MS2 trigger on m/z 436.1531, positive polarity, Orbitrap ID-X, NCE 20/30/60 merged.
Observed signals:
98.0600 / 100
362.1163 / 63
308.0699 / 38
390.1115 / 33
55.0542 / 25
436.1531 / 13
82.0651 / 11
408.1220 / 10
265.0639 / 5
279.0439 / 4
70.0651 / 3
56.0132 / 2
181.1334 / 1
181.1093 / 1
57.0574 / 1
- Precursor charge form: [M+H]+
- Neutral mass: 435.1464
- Can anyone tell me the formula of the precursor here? C20H26N3O6S+
- Which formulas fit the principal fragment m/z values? 362.1163 C17H20N3O4S+; 308.0699 C13H14N3O4S+; 98.0600 C5H8NO+
- Give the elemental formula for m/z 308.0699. C13H14N3O4S+
- Which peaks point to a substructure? 70.0651 = pyrrolinium (proline/pyrrolidine immonium)
- Give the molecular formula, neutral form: C20H25N3O6S
- Double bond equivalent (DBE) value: 10
- Detected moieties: ester; amide; sulfonamide; benzene ring; piperidine; pyrrolidine
- Structure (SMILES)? CCOC(=O)C1CCN(S(=O)(=O)c2ccc3onc(C(=O)N4CCCC4)c3c2)CC1
- Assigned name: ETHYL 1-{[3-(PYRROLIDINE-1-CARBONYL)-1,2-BENZOXAZOL-5-YL]SULFONYL}PIPERIDINE-4-CARBOXYLATE
